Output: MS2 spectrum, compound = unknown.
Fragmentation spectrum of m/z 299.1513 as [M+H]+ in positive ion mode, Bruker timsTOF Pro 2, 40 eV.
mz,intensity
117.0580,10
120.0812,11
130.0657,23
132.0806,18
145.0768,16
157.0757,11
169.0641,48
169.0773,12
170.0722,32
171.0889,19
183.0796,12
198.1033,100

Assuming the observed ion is [M+H]+, M is 299.1513 - 1.0073 = 298.1440 Da.
Candidates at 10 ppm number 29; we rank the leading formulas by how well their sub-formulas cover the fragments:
C16H18N4O2 +3.5 ppm, 100%
C9H15FN10O +8.7 ppm, 94%
C11H16F2N8 -8.6 ppm, 80%
C14H23N2O3P -2.0 ppm, 74%
Highest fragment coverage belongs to C16H18N4O2, which deviates by +3.5 ppm and has RDBE 10.
Annotated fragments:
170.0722 C10H8N3+, loss of C6H11NO2
145.0768 C9H9N2+, loss of C7H10N2O2
132.0806 C9H10N+, loss of C7H9N3O2
130.0657 C9H8N+, loss of C7H11N3O2
120.0812 C8H10N+, loss of C8H9N3O2
117.0580 C8H7N+, loss of C8H12N3O2
Proposed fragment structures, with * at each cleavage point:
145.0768 *N1CCC(c2ccncc2)C1
132.0806 *CCC(C*)c1ccncc1
130.0657 *CCC(C*)c1ccncc1
We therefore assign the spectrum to O(CC)C(=O)c1cnc(N2CCC(c3ccncc3)C2)cn1, a compound of formula C16H18N4O2.
